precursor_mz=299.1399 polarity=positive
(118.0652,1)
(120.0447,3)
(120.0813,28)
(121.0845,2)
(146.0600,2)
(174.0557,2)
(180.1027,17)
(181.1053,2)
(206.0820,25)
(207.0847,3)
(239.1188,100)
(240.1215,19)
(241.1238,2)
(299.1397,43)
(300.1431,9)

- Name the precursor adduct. [M+H]+
- Monoisotopic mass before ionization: 298.1317
- Possible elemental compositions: C9H20ClFN6O2 (+2.0 ppm), C14H25ClF2S (-2.5 ppm), C17H18N2O3 (+3.0 ppm), C12H18F4N2O2 (+7.3 ppm); 32 CHNOPSFCl formulas within 10 ppm
- Best-fit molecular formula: C17H18N2O3
- SMILES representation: COC(=O)CNc1cc(C(=O)Nc2ccccc2)ccc1C
- Instrument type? Bruker timsTOF Pro 2
- CE: 20 eV
- CCS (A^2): 172.3
